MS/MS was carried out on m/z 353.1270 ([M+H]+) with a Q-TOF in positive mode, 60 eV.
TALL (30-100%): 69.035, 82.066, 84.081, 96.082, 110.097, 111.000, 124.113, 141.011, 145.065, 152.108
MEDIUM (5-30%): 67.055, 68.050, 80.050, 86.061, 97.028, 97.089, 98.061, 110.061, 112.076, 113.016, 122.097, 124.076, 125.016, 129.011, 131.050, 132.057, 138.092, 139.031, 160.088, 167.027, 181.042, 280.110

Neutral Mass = 352.1190
Fragments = 141.011 C7H6ClO+, 124.113 C8H14N+, 84.081 C5H10N+
Formula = C17H21ClN2O4
Smiles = NC(=O)C1CCC(C(=O)N2CCC(Oc3ccccc3Cl)CC2)O1
